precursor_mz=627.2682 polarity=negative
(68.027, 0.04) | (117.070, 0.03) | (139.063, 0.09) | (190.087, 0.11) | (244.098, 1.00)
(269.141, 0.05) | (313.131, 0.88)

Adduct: [2M-H]-
Formula: C16H18N4O3
Smiles: O=C(O)C1CN(C(=O)CCn2ccnn2)CC1c1ccccc1
Instrument: Bruker timsTOF Pro 2
Collision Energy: 40 eV
Ccs: 248.1
